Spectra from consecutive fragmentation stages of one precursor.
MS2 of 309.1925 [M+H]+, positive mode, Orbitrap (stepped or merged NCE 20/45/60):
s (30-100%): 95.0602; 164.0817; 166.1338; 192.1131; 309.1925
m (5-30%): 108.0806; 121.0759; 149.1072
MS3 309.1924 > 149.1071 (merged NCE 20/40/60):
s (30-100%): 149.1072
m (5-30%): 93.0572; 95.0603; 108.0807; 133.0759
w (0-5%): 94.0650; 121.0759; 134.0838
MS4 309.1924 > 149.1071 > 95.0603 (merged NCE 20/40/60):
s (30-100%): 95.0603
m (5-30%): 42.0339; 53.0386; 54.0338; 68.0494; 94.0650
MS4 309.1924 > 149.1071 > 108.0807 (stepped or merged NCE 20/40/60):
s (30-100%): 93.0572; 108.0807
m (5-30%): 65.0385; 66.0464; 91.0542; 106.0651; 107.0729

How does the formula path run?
C15H25N4O3+ -(C6H12N2O3)-> C9H13N2+ -(C4H6)-> C5H7N2+
C15H25N4O3+ -(C6H12N2O3)-> C9H13N2+ -(C2H3N)-> C7H10N+
- Composition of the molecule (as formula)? C15H24N4O3
- SMILES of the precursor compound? Cn1cncc1C1CCN(C(=O)NCC2COCCO2)CC1
